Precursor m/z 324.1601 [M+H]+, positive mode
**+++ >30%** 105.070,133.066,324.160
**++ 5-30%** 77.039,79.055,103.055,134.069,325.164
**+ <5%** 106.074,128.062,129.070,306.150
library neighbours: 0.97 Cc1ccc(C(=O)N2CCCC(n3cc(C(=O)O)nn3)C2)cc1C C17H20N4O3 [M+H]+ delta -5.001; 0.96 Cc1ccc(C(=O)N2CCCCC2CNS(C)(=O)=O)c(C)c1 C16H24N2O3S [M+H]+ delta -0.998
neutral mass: 323.1521
formula: C20H21NO3
precursor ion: C20H22NO3+
fragments: 133.066 C9H9O+; 105.070 C8H9+; 79.055 C6H7+
smiles: c1ccccc1C1CN(C(=O)c2cccc(C)c2C)CC1C(=O)O
instrument: Bruker timsTOF Pro 2
collision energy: stepped 20/40/60 eV
ccs: 175.6
